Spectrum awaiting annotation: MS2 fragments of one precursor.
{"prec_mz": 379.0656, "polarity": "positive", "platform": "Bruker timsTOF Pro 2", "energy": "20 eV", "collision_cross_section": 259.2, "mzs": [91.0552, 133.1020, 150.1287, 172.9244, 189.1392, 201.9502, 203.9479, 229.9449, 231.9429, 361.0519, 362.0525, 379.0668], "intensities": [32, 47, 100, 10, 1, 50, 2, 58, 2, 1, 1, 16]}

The [M+H]+ assignment implies a neutral mass of 379.0656 - 1.0073 = 378.0583 Da.
Elemental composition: C17H19BrN2O3, +1.1 ppm, RDBE 9.
Which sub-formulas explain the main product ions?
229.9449 C7H5BrNO3+, loss of C10H15N
201.9502 C6H5BrNO2+, loss of C11H15NO
172.9244 C5H2BrO2+, loss of C12H18N2O
150.1287 C10H16N+, loss of C7H4BrNO3
133.1020 C10H13+, loss of C7H7BrN2O3
91.0552 C7H7+, loss of C10H13BrN2O3; benzyl/tropylium
Structural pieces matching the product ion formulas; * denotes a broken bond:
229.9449 *C(=O)CNC(=O)c1ccc(Br)o1
201.9502 *CNC(=O)c1ccc(Br)o1
172.9244 *C(=O)c1ccc(Br)o1
150.1287 *NCC(CC)c1ccccc1
These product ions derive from CCC(CNC(=O)CNC(=O)c1ccc(Br)o1)c1ccccc1, molecular formula C17H19BrN2O3.
